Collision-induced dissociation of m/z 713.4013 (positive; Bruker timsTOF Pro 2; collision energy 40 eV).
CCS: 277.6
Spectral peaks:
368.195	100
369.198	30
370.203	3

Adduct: [2M+Na]+
Formula: C19H27N3O3
